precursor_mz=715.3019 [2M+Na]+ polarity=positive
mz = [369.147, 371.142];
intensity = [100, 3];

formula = C18H23ClN4O
precursor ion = C36H46Cl2N8NaO2+
instrument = Bruker timsTOF Pro 2
collision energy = 20 eV
ccs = 277.8
